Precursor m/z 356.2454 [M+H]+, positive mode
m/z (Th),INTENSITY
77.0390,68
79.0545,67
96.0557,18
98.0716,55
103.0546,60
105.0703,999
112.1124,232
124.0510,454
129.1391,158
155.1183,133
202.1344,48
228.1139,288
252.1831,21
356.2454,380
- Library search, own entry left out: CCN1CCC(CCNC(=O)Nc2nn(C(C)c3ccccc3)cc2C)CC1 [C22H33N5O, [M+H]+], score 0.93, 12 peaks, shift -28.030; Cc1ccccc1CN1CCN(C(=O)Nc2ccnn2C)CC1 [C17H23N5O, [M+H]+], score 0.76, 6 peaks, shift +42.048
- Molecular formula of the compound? C20H29N5O
- Which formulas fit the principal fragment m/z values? 228.1139 C13H14N3O+; 129.1391 C7H17N2+; 124.0510 C5H6N3O+; 112.1124 C7H14N+; 105.0703 C8H9+
- Structurally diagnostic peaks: 77.0390 = phenyl
- Name: 3-[4-methyl-1-(1-phenylethyl)-1H-pyrazol-3-yl]-1-[(1-methylpiperidin-4-yl)methyl]urea
- SMILES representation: Cc1cn(C(C)c2ccccc2)nc1NC(=O)NCC1CCN(C)CC1
- Instrument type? Bruker timsTOF Pro 2
- Energy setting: 20/40/60 eV combined
- CCS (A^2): 192.4
